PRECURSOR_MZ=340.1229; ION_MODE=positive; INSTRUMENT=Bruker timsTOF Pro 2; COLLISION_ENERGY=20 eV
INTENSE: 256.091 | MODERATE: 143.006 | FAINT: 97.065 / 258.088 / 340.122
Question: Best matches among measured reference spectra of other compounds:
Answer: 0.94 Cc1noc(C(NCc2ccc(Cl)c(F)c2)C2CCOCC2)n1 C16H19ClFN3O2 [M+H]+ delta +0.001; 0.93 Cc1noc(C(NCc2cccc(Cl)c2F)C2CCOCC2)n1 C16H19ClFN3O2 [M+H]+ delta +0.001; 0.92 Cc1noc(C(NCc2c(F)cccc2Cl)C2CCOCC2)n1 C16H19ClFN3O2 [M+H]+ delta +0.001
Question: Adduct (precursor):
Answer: [M+H]+
Question: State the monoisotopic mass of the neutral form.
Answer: 339.1150
Question: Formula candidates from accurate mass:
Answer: C16H19ClFN3O2 (+1.9 ppm), C19H18ClN3O (+5.3 ppm), C10H19F5N3O2P (+6.2 ppm); 64 CHNOPSFCl formulas within 10 ppm
Question: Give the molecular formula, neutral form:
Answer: C16H19ClFN3O2
Question: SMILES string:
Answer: Cc1noc(C(NCc2ccc(F)c(Cl)c2)C2CCOCC2)n1
Question: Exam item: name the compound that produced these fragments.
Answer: [(3-chloro-4-fluorophenyl)methyl][(3-methyl-1,2,4-oxadiazol-5-yl)(oxan-4-yl)methyl]amine
